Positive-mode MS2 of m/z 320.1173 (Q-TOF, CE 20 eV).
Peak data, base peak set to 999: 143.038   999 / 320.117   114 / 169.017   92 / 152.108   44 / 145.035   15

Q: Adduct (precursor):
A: [M+H]+
Q: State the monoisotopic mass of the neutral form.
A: 319.1088
Q: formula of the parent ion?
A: C16H19ClN3O2+
Q: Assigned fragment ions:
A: 169.017 C7H6ClN2O+, 152.108 C9H14NO+, 143.038 C6H8ClN2+
Q: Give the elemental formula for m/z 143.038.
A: C6H8ClN2+
Q: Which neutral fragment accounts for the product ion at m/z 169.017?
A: C9H13NO
Q: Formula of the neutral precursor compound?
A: C16H18ClN3O2
Q: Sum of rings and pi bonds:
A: 9
Q: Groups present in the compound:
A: alcohol; urea; benzene ring; pyridine; aryl chloride
Q: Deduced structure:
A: Cc1nccc(NC(=O)NC(CO)Cc2ccccc2)c1Cl
